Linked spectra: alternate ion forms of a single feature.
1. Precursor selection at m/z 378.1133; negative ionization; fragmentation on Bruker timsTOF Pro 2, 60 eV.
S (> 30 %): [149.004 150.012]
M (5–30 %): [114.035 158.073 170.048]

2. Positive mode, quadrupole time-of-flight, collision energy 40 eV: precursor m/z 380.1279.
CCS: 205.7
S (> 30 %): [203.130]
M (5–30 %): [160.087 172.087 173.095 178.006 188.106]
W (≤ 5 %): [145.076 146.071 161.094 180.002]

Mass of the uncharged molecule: 379.1206 from 378.1133 as [M-H]-; 379.1206 from 380.1279 as [M+H]+.
Formula	C20H18ClN5O
Fragments	from the [M-H]- precursor, 158.073 C9H8N3-, 150.012 C8H5ClN-, 149.004 C8H4ClN-, 114.035 C8H4N-
Smiles	CC(c1ccc(-n2cncn2)cc1)N(C)C(=O)c1cc2cc(Cl)ccc2[nH]1
